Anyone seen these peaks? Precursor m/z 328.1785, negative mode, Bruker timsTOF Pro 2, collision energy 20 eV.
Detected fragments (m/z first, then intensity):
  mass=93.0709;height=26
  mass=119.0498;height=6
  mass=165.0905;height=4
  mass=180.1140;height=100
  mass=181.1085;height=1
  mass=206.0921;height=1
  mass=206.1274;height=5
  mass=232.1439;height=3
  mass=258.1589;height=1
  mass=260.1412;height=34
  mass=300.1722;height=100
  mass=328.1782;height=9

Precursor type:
[M-H]-
Possible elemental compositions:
C17H23N5O2 (+1.8 ppm), C14H27ClF3N3 (+3.7 ppm), C16H28ClN3O2 (-3.7 ppm), C14H27N5O2S (-8.4 ppm); 26 CHNOPSFCl formulas within 10 ppm
What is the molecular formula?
C17H23N5O2
Molecular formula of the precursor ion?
C17H22N5O2-
Can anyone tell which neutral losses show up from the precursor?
N2 (nitrogen) to 300.1722
Functional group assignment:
amide, pyrazole, alkyne
Predicted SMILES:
C#CCCC1(CCC(=O)Nc2cc(C3CCCOC3)nn2C)N=N1
